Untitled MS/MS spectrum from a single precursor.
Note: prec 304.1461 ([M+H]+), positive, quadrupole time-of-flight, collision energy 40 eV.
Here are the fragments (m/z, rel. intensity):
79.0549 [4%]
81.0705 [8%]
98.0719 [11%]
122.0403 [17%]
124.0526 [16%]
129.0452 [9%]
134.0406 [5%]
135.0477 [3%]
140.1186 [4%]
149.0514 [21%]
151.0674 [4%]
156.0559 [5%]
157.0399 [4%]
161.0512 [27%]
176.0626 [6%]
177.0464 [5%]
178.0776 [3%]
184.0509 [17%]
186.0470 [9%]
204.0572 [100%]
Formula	C16H18FN3O2
Groups	amide, alcohol, benzene ring, pyrazole, aryl fluoride
Smiles	CC(O)(C(=O)Nc1cnn(-c2ccccc2F)c1)C1CCC1
